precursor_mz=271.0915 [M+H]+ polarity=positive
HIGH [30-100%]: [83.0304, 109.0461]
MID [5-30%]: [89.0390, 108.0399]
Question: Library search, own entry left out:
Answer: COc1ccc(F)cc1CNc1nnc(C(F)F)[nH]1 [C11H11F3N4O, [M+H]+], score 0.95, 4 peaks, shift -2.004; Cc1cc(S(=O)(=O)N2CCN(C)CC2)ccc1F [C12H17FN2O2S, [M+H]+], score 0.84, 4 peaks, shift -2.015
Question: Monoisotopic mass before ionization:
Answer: 270.0838
Question: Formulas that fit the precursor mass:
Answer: C13H19O2PS (-0.4 ppm), C12H15FN2O2S (+1.5 ppm), C10H20FO3PS (-4.7 ppm), C8H15FN2O7 (-7.8 ppm), C9H19O7P (-9.7 ppm); 28 CHNOPSFCl formulas within 10 ppm
Question: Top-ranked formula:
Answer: C12H15FN2O2S
Question: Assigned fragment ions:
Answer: 109.0461 C7H6F+; 89.0390 C7H5+
Question: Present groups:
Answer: nitrile; sulfonamide; benzene ring; aryl fluoride
Question: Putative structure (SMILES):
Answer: CCC(CC#N)NS(=O)(=O)c1c(C)cccc1F
Question: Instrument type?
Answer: Bruker timsTOF Pro 2
Question: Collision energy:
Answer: 60 eV
Question: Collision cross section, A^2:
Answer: 155.0
